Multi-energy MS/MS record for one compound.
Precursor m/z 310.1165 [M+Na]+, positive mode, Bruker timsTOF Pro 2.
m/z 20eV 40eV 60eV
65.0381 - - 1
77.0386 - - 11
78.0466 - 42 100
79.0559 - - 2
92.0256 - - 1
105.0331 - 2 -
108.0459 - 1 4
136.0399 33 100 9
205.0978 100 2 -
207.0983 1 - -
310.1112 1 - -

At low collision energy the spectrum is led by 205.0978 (C11H13N2O2+); at high energy, 78.0466 (C6H6+) takes over.
- Exercise: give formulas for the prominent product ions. 205.0978 C11H13N2O2+, 136.0399 C7H6NO2+, 78.0466 C6H6+, 77.0386 C6H5+
- Top-ranked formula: C15H17N3O3
- Propose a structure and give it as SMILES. Cc1cc(CN(Cc2ccccc2[N+](=O)[O-])C2CC2)no1
